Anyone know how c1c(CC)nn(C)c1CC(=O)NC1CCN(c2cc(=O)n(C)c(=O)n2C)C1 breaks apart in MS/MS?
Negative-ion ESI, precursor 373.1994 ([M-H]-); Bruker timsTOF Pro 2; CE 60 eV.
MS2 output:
| No. | Mass | Relative intensity | annotation |
| ----- | ----- | ----- | ----- |
| 1 | 106.053 | 16 |  |
| 2 | 106.055 | 17 | C6H6N2- |
| 3 | 121.077 | 100 | C7H9N2- |
| 4 | 123.093 | 9 | C7H11N2- |
| 5 | 149.093 | 6 |  |
| 6 | 223.123 | 4 |  |
